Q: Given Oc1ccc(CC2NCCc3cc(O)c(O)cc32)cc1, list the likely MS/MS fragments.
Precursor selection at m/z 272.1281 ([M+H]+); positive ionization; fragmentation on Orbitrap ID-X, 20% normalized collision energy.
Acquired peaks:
tall: 107.0492 [C7H7O+]; 161.0599 [C10H9O2+]; 255.1020 [C16H15O3+]; 272.1289 [C16H18NO3+]
medium: 121.0285 [C7H5O2+]; 123.0442 [C7H7O2+]; 145.0650 [C10H9O+]
short: 143.0492 [C10H7O+]; 149.0601 [C9H9O2+]; 164.0711 [C9H10NO2+]; 203.0383; 237.0914 [C16H13O2+]
